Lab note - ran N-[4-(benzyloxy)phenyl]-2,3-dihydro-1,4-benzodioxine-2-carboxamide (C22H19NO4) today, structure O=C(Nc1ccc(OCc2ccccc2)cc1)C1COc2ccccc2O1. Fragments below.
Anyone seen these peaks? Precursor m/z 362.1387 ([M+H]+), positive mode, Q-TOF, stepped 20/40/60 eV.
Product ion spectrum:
strong (>30%): 91.0544 [C7H7+]
medium (5-30%): 362.1389 [C22H20NO4+] 200.1074 [C13H14NO+] 135.0446 [C8H7O2+]
weak (<5%): 65.0390 [C5H5+]
